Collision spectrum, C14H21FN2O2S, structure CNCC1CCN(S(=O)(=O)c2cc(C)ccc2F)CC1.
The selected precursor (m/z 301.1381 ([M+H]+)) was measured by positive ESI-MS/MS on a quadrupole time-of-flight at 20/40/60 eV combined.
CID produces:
82.0653; 4
83.0294; 15
84.0811; 5
96.0810; 6
97.0886; 6
109.0452; 58
125.0401; 3
137.0511; 7
173.0071; 27
202.0334; 3
270.0963; 100
272.0937; 6
301.1383; 27
